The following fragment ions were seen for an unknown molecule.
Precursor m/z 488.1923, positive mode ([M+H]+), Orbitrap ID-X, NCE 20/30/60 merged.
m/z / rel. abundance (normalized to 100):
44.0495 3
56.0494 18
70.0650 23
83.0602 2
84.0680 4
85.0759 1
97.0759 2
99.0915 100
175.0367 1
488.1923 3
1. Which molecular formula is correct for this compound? C24H24F3N5O3
2. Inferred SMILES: Cc1cc(-c2nc(CN3CCNCC3)no2)cc2c1C(=O)N(Cc1ccc(OC(F)(F)F)cc1)C2
